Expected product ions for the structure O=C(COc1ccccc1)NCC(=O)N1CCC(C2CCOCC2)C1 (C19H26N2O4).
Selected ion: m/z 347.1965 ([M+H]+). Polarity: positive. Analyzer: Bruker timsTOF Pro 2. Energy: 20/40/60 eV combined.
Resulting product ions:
77.039 128 C6H5+
79.054 50 C6H7+
95.085 21 C7H11+
107.049 151 C7H7O+
146.060 25 C9H8NO+
154.123 61 C9H16NO+
156.139 999 C9H18NO+
164.071 88 C9H10NO2+
168.139 83 C10H18NO+
192.066 52 C10H10NO3+
253.155 24 C13H21N2O3+
347.197 192 C19H27N2O4+
